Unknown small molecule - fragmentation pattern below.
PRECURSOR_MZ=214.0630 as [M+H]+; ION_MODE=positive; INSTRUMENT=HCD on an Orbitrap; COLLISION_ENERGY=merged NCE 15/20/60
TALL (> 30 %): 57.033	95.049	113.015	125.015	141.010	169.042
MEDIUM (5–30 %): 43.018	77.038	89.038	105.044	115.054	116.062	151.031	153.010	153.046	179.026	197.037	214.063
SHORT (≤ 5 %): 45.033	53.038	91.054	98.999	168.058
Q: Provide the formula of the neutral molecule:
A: C10H12ClNO2
Q: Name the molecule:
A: 2-amino-2-(3-chlorophenyl)butanoic acid
Q: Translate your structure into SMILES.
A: CCC(N)(C(=O)O)c1cccc(Cl)c1
